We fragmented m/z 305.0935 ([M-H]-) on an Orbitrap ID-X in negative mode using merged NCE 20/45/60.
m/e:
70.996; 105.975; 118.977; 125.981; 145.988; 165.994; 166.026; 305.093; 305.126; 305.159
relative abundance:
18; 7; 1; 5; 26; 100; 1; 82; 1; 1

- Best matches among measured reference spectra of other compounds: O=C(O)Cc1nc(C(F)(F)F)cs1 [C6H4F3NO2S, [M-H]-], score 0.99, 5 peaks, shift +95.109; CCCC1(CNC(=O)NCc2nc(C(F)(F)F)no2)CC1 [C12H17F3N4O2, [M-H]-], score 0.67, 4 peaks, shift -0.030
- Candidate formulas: C11H19F4O3P (-0.1 ppm), C18H14N2O3 (+1.1 ppm), C13H17F3N2OS (-1.9 ppm), C15H15FN2O4 (-2.6 ppm), C15H21ClF2S (-4.2 ppm); 26 CHNOPSFCl formulas within 5 ppm
- What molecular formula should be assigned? C13H17F3N2OS
- Assigned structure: CCC1(CNC(=O)Cc2nc(C(F)(F)F)cs2)CCC1
